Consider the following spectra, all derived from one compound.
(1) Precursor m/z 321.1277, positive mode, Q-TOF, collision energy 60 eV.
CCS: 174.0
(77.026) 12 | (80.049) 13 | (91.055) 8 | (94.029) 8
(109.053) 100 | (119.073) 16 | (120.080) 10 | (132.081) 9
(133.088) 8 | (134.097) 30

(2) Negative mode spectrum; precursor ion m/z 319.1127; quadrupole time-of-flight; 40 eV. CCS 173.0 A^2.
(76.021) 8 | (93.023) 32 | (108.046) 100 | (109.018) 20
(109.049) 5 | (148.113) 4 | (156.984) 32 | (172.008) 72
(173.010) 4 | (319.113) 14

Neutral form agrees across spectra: 320.1204 from 321.1277 as [M+H]+; 320.1200 from 319.1127 as [M-H]-.
Question: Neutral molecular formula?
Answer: C16H20N2O3S
Question: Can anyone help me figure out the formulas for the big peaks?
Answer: from the [M-H]- precursor, 172.008 C6H6NO3S-; 156.984 C5H3NO3S-; 108.046 C6H6NO-; 93.023 C5H3NO-; 76.021 C5H2N-
Question: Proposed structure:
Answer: COc1ccc(S(=O)(=O)Nc2c(C)cccc2C(C)C)cn1
